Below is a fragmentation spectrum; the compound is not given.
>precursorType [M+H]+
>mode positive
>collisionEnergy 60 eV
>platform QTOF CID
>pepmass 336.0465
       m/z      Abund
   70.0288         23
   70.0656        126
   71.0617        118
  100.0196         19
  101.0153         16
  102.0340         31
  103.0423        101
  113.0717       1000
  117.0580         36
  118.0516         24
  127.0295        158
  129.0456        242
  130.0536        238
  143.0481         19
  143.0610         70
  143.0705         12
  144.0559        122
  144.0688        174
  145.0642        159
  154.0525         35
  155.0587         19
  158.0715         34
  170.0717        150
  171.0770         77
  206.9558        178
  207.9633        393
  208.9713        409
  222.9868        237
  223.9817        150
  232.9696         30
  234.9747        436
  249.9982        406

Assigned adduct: [M+H]+. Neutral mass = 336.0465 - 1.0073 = 335.0392 Da.
Allowing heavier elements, C13H14BrN5O fits at +3.1 ppm (RDBE 9).
Here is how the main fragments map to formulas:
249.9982 C10H9BrN3+, loss of C3H6N2O
223.9817 C8H7BrN3+, loss of C5H8N2O
208.9713 C8H6BrN2+, loss of C5H9N3O
207.9633 C8H5BrN2+, loss of C5H10N3O
206.9558 C8H4BrN2+, loss of C5H11N3O
130.0536 C8H6N2+, loss of C5H9BrN3O
129.0456 C8H5N2+, loss of C5H10BrN3O
127.0295 C8H3N2+, loss of C5H12BrN3O
113.0717 C5H9N2O+, loss of C8H6BrN3
Substructure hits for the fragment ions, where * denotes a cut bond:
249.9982 *CCNc1ncc(Br)c2cccnc12
223.9817 *Nc1ncc(Br)c2cccnc12
208.9713 *c1ncc(Br)c2cccnc12
207.9633 *c1ncc(Br)c2cccnc12
The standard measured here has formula C13H14BrN5O and structure O=C1NCCN1CCNc1ncc(Br)c2cccnc12.
